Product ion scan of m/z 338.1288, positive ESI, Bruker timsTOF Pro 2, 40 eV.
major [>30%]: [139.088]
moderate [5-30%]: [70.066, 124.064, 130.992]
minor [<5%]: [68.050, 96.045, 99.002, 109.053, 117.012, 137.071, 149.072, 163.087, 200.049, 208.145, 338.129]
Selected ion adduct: [M+H]+. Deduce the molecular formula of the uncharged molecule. C14H19N5O3S. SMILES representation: CN(C)c1ncccc1OC1CCN(S(=O)(=O)c2c[nH]cn2)C1.
